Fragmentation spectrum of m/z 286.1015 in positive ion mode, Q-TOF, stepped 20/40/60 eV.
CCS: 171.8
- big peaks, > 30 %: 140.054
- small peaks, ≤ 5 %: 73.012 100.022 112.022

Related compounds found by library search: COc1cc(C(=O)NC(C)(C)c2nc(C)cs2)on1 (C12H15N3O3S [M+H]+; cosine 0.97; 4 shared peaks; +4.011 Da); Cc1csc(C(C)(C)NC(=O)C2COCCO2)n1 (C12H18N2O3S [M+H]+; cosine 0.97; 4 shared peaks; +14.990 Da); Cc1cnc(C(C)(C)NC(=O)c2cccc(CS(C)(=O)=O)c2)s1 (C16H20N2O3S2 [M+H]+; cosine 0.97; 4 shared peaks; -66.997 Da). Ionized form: [M+H]+. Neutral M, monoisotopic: 285.0936. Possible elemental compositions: C15H15N3OS (+2.2 ppm), C12H13F6N (-3.5 ppm), C10H21FNO3PS (-7.6 ppm), C16H16NO2P (+8.3 ppm); 30 CHNOPSFCl formulas within 10 ppm. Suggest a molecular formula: C15H15N3OS. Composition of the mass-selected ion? C15H16N3OS+. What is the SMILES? c1ccc(C#N)cc1C(=O)NC(C)(C)c1ncc(C)s1.
